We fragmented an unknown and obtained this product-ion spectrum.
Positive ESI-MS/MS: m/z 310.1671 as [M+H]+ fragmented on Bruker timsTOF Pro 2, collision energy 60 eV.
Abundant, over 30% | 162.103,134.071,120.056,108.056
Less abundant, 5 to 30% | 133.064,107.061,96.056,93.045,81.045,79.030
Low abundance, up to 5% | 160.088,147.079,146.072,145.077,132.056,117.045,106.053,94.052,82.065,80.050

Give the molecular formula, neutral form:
C17H19N5O
Please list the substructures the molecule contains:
benzene ring; pyrrolidine
SMILES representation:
CN(CC1CCCN1c1cccnn1)c1nc2ccccc2o1
